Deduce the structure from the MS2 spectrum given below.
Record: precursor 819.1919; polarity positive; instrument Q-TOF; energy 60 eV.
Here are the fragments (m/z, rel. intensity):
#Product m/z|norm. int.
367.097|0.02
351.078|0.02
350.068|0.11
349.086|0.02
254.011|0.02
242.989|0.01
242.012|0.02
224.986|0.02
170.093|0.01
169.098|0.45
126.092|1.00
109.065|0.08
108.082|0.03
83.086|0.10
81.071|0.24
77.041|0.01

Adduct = [2M+H]+
Formula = C15H18F3N3O5S
Smiles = NC(=O)NC(=O)C1CCC(NS(=O)(=O)c2cccc(OC(F)(F)F)c2)CC1
Name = {4-[3-(trifluoromethoxy)benzenesulfonamido]cyclohexanecarbonyl}urea
